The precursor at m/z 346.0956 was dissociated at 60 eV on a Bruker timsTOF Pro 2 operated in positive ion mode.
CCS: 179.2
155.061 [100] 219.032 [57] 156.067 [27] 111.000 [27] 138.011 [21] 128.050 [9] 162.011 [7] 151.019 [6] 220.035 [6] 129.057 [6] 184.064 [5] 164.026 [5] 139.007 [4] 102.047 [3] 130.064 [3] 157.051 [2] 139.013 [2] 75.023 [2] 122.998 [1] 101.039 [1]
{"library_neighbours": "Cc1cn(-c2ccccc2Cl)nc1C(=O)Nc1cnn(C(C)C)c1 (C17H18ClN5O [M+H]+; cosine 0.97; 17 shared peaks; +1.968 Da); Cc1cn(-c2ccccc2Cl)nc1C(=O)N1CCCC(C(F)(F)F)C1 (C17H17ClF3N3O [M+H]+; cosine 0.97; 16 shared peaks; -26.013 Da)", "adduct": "[M+H-NH3]+", "formula": "C17H19ClN4O3", "fragments": "219.032 C11H8ClN2O+, 162.011 C9H5ClN+, 155.061 C10H7N2+, 111.000 C6H4Cl+", "name": "(2R,3S)-4-[1-(2-chlorophenyl)-4-methyl-1H-pyrazole-3-carbonyl]-2-methylmorpholine-3-carboxamide", "smiles": "Cc1cn(-c2ccccc2Cl)nc1C(=O)N1CCOC(C)C1C(N)=O"}
